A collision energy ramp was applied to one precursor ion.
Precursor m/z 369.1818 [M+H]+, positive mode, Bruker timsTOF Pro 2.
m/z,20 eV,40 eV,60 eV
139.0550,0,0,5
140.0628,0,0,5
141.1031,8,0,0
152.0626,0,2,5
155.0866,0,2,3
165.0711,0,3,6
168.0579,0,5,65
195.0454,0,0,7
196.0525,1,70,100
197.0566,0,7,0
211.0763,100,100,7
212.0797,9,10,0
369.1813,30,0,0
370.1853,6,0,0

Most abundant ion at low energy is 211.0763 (C14H11O2+); at high energy it is 196.0525 (C13H8O2+).
1. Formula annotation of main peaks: 211.0763 C14H11O2+; 196.0525 C13H8O2+; 168.0579 C12H8O+
2. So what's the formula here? C21H24N2O4
3. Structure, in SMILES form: c1ccc(OC)c(-c2ccccc2C(=O)N2CC(O)C(CC(=O)NC)C2)c1
